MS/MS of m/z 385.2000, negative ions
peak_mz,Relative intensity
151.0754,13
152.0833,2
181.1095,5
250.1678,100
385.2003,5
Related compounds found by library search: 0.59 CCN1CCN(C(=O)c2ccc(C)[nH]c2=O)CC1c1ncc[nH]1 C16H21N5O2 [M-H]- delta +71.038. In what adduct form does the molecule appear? [M-H]-. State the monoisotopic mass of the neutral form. 386.2066. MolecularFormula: C19H26N6O3. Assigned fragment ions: 250.1678 C12H20N5O-; 181.1095 C8H13N4O-. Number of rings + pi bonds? 10. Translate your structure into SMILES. c1cc(C)c(C(=O)N2CCC(N(C)Cc3cc(=O)[nH]c(N(C)C)n3)C2)c(O)n1. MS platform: Bruker timsTOF Pro 2. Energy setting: 40 eV. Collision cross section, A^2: 191.8.
